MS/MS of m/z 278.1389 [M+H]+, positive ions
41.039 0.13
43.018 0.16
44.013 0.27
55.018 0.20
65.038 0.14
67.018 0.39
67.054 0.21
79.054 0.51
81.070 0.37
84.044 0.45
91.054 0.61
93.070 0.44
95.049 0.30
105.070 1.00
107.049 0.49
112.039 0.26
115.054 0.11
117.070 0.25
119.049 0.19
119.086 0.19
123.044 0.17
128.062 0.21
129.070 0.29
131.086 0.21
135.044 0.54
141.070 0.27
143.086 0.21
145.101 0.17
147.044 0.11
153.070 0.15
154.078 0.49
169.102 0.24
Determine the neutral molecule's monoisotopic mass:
277.1314
Candidate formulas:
C15H19NO4 (+0.8 ppm), C16H15N5 (-4.0 ppm), C9H20N5O3P (+4.5 ppm); 8 CHNOPSFCl formulas within 5 ppm
MolecularFormula:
C15H19NO4
Name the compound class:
Lipids and lipid-like molecules > Prenol lipids > Terpene lactones
Enter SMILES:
CC(=CC(=O)CC12C(=O)OC3(C)CCC1CC32)C(N)=O
Compound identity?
Pinthunamide
Which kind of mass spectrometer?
Orbitrap ID-X
Energy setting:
NCE 60
